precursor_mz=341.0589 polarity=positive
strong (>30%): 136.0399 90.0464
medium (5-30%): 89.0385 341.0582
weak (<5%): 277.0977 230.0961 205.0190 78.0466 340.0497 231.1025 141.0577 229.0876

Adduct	[M+H]+
Formula	C17H12N2O4S
Fragments	277.0977 C17H13N2O2+, 136.0399 C7H6NO2+, 90.0464 C7H6+, 89.0385 C7H5+
Name	3-[(3-nitrophenyl)methyl]-2lambda6-thia-3-azatricyclo[6.3.1.0,4,12]dodeca-1(12),4,6,8,10-pentaene-2,2-dione
Smiles	O=[N+]([O-])c1cccc(CN2c3cccc4cccc(c34)S2(=O)=O)c1
Instrument	Bruker timsTOF Pro 2
Collision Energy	20/40/60 eV combined
Ccs	172.5
